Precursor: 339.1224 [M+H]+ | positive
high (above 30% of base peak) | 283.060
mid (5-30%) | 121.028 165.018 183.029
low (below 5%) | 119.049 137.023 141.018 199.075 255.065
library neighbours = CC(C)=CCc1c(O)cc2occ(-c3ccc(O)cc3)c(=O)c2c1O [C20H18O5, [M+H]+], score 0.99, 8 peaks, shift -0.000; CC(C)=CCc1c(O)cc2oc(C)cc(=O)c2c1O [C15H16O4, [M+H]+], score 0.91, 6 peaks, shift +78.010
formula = C20H18O5
fragments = 283.060 C16H11O5+, 255.065 C15H11O4+
name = Dihydroalpinumisoflavone
smiles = CC1(C)CCc2c(cc3occ(-c4ccc(O)cc4)c(=O)c3c2O)O1
main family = Fabaceae
instrument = Orbitrap ID-X
collision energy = NCE 60
